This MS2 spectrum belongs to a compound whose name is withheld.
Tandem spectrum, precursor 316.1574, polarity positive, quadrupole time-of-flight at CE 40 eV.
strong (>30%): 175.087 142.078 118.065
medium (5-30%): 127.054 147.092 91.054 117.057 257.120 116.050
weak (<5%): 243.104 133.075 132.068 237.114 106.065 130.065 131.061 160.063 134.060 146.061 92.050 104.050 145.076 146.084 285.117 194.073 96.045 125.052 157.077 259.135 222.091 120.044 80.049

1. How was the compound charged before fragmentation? [M+H]+
2. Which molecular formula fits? C16H18FN5O
3. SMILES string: CCc1ncnc(NC2CC(=O)N(C)C2c2cccnc2)c1F
